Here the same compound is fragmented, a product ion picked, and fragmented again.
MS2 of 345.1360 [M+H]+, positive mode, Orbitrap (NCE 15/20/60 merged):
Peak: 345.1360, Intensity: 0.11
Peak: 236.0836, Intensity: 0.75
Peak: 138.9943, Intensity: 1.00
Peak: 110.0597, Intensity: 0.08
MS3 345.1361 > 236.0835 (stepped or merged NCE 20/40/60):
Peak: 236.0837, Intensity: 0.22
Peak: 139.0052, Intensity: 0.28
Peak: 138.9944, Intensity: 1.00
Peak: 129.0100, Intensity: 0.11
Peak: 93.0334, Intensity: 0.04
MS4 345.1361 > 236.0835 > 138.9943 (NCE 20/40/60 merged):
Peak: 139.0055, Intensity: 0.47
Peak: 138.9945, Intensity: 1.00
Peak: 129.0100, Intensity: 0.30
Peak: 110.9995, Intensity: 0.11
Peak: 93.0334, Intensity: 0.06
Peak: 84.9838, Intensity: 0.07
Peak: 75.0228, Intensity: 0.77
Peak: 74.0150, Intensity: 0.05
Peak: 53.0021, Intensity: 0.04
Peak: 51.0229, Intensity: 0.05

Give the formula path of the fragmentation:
C19H22ClN2O2+ -(C6H7NO)-> C13H15ClNO+ -(C6H11N)-> C7H4ClO+
Elemental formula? C19H21ClN2O2
Propose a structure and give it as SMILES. Cc1cccnc1OCC1CCN(C(=O)c2ccccc2Cl)CC1
